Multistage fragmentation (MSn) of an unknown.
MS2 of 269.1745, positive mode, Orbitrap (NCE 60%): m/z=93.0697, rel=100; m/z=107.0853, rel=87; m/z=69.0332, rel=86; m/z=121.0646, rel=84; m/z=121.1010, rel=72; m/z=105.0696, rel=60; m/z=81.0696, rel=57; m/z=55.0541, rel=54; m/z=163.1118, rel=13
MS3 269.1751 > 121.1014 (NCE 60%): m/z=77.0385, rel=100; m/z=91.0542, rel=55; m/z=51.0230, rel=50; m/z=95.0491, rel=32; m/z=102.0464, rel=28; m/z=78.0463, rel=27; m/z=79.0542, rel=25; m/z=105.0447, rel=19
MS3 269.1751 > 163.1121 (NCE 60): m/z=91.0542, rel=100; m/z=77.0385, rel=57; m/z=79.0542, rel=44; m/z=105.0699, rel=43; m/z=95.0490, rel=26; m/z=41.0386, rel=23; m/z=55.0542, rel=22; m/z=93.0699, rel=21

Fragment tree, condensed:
C15H25O4+ -(C6H12O4)-> C9H13+
C15H25O4+ -(C4H10O3)-> C11H15O+
Which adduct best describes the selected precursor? [M+H]+
Neutral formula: C15H24O4
Chemical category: Monoterpenoids
Q: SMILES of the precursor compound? CC(C)C(=O)C1(C(C)CC(=O)O)CCC(C)C(=O)C1
Library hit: Acoric acid
Known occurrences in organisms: Solanum lycopersicum
